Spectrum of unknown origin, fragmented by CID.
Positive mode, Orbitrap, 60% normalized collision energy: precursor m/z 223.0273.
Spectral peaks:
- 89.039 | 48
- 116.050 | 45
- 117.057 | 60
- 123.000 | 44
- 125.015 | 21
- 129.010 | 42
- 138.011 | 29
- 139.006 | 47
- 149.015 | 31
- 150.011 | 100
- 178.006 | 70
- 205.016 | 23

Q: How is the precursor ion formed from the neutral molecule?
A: [M+H]+
Q: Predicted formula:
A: C10H7ClN2O2
Q: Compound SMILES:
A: O=C(O)c1cn[nH]c1-c1ccccc1Cl
